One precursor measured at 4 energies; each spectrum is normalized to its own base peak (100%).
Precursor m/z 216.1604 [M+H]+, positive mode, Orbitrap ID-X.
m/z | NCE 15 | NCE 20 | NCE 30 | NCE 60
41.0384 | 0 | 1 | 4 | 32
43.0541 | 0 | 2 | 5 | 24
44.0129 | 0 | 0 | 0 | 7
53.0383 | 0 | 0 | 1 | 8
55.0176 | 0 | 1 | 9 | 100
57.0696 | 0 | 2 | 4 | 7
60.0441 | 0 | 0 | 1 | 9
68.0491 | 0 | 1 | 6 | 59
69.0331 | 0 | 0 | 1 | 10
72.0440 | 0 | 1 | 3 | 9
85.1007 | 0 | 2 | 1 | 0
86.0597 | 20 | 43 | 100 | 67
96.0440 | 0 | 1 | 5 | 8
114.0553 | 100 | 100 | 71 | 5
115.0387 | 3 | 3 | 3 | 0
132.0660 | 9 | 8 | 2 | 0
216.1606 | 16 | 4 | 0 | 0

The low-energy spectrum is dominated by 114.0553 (C5H8NO2+), the high-energy spectrum by 55.0176 (C3H3O+).
{"fragments": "114.0553 C5H8NO2+, 86.0597 C4H8NO+, 69.0331 C4H5O+, 68.0491 C4H6N+, 55.0176 C3H3O+, 43.0541 C3H7+, 41.0384 C3H5+", "formula": "C11H21NO3", "class": "Organic acids and derivatives > Carboxylic acids and derivatives > Amino acids, peptides, and analogues", "name": "Hexaminolevulinate", "smiles": "C(C)CCCCOC(=O)CCC(=O)CN"}
